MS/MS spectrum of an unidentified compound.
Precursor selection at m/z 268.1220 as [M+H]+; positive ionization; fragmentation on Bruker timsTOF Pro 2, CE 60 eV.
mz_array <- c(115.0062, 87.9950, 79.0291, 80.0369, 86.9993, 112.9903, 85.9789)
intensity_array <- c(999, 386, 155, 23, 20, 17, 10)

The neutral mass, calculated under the [M+H]+ assumption, is 268.1220 - 1.0073 = 267.1147 Da.
Taking C13H18ClN3O from the 17 candidates at 10 ppm (+3.3 ppm error, RDBE 6).
Main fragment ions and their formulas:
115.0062 C4H4ClN2+, loss of C9H15NO
79.0291 C4H3N2+, loss of C9H16ClNO
These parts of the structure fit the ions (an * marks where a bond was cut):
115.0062 *Cn1cc(Cl)cn1
79.0291 *Cn1cc(*)cn1
We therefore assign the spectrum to O=C(Cn1cc(Cl)cn1)N(C1CCCC1)C1CC1, a compound of formula C13H18ClN3O.
